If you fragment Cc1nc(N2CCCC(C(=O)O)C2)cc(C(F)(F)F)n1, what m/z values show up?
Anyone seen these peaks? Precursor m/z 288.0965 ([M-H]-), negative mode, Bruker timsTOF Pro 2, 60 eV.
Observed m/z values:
65.0153 [0.30]; 68.9957 [0.12] CF3-; 107.0492 [0.04]; 176.0435 [1.00] C6H5F3N3-; 183.0590 [0.06]
CCS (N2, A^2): 168.2
